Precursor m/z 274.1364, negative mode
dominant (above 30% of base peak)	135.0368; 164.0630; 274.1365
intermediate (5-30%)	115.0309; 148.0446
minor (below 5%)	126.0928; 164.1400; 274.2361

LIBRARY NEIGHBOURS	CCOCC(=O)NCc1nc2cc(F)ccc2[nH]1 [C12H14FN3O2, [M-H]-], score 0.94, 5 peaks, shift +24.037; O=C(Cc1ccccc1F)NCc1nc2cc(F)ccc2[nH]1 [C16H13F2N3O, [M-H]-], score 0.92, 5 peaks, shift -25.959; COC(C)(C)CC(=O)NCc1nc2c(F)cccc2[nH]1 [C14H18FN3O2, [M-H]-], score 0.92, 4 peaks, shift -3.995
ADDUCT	[M-H]-
NEUTRAL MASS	275.1434
FORMULA	C15H18FN3O
FRAGMENTS	164.0630 C8H7FN3-, 148.0446 C8H5FN2-, 135.0368 C7H4FN2-
NAME	4-cyclopropyl-N-[(4-fluoro-1H-1,3-benzodiazol-2-yl)methyl]butanamide
SMILES	O=C(CCCC1CC1)NCc1nc2c(F)cccc2[nH]1
INSTRUMENT	Bruker timsTOF Pro 2
COLLISION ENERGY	stepped 20/40/60 eV
CCS	170.5
